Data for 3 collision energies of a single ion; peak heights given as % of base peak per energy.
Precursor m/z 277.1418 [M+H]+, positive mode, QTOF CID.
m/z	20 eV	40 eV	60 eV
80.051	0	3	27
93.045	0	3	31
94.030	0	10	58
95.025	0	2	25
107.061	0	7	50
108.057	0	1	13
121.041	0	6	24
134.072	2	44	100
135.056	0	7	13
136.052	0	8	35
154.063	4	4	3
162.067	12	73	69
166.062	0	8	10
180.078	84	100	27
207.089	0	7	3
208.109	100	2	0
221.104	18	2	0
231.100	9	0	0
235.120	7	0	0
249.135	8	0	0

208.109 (C10H14N3O2+) rules the low-energy spectrum, and 134.072 (C7H8N3+) rules the high-energy one.
Question: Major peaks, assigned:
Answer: 208.109 C10H14N3O2+; 180.078 C8H10N3O2+; 166.062 C7H8N3O2+; 162.067 C8H8N3O+; 136.052 C6H6N3O+; 135.056 C7H7N2O+; 134.072 C7H8N3+; 121.041 C6H5N2O+
Question: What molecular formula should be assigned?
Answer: C12H16N6O2
Question: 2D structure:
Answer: CCOC(=O)c1cnc(NCCn2ccnn2)nc1C
